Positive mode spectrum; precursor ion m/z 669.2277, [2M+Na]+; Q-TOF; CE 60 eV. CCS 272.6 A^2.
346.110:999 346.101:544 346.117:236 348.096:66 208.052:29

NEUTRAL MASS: 323.1191
FORMULA: C16H21NO4S
NAME: 8-(4-cyclopropoxybenzenesulfonyl)-5-oxa-8-azaspiro[3.5]nonane
SMILES: O=S(=O)(c1ccc(OC2CC2)cc1)N1CCOC2(CCC2)C1
